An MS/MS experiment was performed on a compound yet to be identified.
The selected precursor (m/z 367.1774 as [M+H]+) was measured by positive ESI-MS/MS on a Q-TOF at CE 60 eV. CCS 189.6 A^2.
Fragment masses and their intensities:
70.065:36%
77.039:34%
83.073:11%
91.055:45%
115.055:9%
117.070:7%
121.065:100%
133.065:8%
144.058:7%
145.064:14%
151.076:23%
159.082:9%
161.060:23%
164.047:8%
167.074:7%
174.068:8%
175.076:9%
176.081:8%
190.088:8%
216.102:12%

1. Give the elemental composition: C20H22N4O3
2. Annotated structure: COc1ccc(C2CCCN2C(=O)Cn2nnc3ccccc32)c(OC)c1
3. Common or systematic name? 2-(1H-1,2,3-benzotriazol-1-yl)-1-[2-(2,4-dimethoxyphenyl)pyrrolidin-1-yl]ethan-1-one
